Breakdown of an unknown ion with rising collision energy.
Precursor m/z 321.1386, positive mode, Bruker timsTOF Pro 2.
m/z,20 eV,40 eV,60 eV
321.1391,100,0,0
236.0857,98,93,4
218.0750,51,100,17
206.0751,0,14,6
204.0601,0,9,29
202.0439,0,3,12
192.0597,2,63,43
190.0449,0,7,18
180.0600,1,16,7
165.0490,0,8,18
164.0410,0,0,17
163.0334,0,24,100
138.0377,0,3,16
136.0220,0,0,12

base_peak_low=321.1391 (C15H21N4O2S+); base_peak_high=163.0334 (C8H7N2S+)
Adduct: [M+H]+
Formula: C15H20N4O2S
Smiles: Cc1sc2ncnc(N3CC(OC(=O)NC(C)C)C3)c2c1C
